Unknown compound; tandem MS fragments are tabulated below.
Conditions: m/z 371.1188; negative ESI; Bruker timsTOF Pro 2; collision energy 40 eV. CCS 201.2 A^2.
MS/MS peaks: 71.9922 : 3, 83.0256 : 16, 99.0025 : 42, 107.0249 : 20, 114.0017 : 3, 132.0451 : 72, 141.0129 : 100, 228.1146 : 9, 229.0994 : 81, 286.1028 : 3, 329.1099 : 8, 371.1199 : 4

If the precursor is [M-H]-, then M = 371.1188 + 1.0073 = 372.1261 Da.
Of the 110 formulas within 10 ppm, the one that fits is C18H20N4O3S (+1.2 ppm, RDBE 11).
So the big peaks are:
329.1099 C16H17N4O2S-, loss of ketene (C2H2O)
286.1028 C15H16N3OS-, loss of C3H3NO2
229.0994 C13H13N2O2-, loss of C5H6N2OS
141.0129 C5H5N2OS-, loss of C13H14N2O2
132.0451 C8H6NO-, loss of C10H13N3O2S
114.0017 C4H4NOS-, loss of C14H15N3O2
99.0025 C3H3N2S-, loss of C15H16N2O3
Here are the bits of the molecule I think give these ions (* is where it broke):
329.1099 *Nc1nc(C(=O)Nc2cc(C(=O)NCC3CC3)ccc2C)cs1
229.0994 *C(=O)Nc1cc(C(=O)NCC2CC2)ccc1C
141.0129 *c1csc(NC(C)=O)n1
114.0017 *C(=O)c1csc(*)n1
Candidate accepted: CC(=O)Nc1nc(C(=O)Nc2cc(C(=O)NCC3CC3)ccc2C)cs1, C18H20N4O3S.
